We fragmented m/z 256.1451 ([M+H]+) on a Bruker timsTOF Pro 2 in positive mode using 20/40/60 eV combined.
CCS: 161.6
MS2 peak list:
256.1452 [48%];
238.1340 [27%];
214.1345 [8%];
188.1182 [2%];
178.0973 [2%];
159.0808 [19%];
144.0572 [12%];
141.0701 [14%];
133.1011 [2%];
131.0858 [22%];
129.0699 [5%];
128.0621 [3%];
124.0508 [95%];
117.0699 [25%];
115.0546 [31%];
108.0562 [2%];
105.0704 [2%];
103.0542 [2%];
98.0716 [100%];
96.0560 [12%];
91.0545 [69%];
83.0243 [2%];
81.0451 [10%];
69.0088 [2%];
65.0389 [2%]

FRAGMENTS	124.0508 C5H6N3O+; 98.0716 C4H8N3+; 91.0545 C7H7+
FORMULA	C15H17N3O
RDBE	9
SMILES	Cc1cc(NC(=O)CC2CC2c2ccccc2)[nH]n1
